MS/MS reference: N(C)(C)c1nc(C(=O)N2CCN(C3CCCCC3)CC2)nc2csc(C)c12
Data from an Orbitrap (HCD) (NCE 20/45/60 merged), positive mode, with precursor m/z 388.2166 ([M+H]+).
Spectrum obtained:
high (30-100%): 388.2161,210.0695,263.0961. mid (5-30%): 306.1385,288.1279,370.2055,163.0322. low (0-5%): 259.1013,289.1121,153.1383,55.0541,194.0745,219.0701,192.0587,71.0601,44.0494.
